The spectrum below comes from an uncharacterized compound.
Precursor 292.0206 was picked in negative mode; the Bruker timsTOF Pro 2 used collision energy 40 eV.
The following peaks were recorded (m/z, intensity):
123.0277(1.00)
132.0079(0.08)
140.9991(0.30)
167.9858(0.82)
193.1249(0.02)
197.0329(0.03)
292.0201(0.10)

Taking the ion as [M-H]-, the neutral mass is 292.0206 + 1.0073 = 293.0279 Da.
A 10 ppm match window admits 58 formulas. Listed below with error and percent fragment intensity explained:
C14H12ClNO2S +0.5 ppm, 99%
C10H10F3N3S2 +3.6 ppm, 99%
C12H11N3O2S2 -4.8 ppm, 99%
C8H8FN3O8 -5.7 ppm, 99%
Equally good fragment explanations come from C14H12ClNO2S and C10H10F3N3S2. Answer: C14H12ClNO2S, with +0.5 ppm error and RDBE 9.
Observed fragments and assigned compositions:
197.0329 C12H7NS-, loss of C2H4ClO2
167.9858 C7H3ClNO2-, loss of C7H8S
132.0079 C7H2NO2-, loss of C7H9ClS
123.0277 C7H7S-, loss of C7H4ClNO2
Rough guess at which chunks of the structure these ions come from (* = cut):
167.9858 *C(=O)Nc1ccc(O)c(Cl)c1
132.0079 *C(=O)Nc1ccc(O)c(*)c1
123.0277 *c1cc2c(s1)CCC2
Name: N-(3-chloro-4-hydroxyphenyl)-4H,5H,6H-cyclopenta[b]thiophene-2-carboxamide; Formula: C14H12ClNO2S; SMILES: O=C(Nc1ccc(O)c(Cl)c1)c1cc2c(s1)CCC2
